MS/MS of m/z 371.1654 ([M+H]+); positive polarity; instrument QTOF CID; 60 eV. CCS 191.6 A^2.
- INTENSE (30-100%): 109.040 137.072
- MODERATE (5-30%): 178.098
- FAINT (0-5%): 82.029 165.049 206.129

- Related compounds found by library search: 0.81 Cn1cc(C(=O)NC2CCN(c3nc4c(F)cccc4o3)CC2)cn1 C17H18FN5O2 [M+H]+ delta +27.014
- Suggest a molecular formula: C18H22N6OS
- What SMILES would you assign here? CCn1cc(C(=O)N2CCN(c3ncnc4sc(C)cc34)CC2)c(C)n1
